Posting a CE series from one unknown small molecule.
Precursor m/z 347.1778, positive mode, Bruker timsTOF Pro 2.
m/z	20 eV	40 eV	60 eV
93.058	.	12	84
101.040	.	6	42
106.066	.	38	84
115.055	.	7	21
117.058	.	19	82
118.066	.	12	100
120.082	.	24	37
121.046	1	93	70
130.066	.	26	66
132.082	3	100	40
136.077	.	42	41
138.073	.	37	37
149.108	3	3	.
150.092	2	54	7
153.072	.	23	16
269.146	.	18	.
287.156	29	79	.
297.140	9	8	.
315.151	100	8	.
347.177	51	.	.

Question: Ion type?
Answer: [M+H]+
Question: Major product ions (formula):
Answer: 315.151 C18H20FN2O2+; 287.156 C17H20FN2O+; 269.146 C17H18FN2+; 153.072 C9H10FO+; 138.073 C8H9FN+; 121.046 C8H6F+
Question: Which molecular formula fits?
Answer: C19H23FN2O3
Question: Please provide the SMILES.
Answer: Fc1ccccc1C(C)(OC)C(=O)NCC(CO)Cc1ccncc1
